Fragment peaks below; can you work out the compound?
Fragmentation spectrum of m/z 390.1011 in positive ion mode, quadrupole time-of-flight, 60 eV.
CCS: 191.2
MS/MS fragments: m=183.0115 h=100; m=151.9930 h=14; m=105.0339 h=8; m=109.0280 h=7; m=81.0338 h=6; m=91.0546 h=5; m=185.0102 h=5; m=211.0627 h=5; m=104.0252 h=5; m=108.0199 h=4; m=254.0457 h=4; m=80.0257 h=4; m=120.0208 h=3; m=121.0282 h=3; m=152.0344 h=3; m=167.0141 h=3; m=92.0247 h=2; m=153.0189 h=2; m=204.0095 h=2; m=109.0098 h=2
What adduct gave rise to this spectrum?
[M+H-H2O]+
Give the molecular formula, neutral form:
C19H21NO7S
Structural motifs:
carboxylic acid; amide; benzene ring
Canonical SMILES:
CCOc1cc(NC(=O)c2ccccc2S(C)(=O)=O)c(C(=O)O)cc1OCC
